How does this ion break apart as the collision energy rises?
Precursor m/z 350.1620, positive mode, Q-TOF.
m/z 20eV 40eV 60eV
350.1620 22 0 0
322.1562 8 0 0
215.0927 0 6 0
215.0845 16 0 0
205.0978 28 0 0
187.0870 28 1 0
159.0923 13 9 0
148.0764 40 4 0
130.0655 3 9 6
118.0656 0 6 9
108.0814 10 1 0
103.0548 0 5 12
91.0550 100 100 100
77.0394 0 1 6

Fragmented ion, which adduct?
[M+H]+
Determine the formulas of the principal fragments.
205.0978 C11H13N2O2+; 187.0870 C11H11N2O+; 159.0923 C10H11N2+; 148.0764 C9H10NO+; 91.0550 C7H7+
So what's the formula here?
C19H19N5O2
Molecular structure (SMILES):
O=C(CNC(=O)Cn1cc(-c2ccccc2)nn1)NCc1ccccc1
